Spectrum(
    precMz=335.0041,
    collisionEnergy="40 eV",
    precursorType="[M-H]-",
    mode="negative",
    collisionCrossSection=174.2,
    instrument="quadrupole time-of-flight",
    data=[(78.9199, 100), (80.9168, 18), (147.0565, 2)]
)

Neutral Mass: 336.0110
Formula: C14H13BrN2O3
Precursor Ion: C14H12BrN2O3-
Diagnostic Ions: 78.9199 = bromide
Smiles: CC(=O)N(C)c1ccc(NC(=O)c2coc(Br)c2)cc1
Name: 5-bromo-N-[4-(N-methylacetamido)phenyl]furan-3-carboxamide
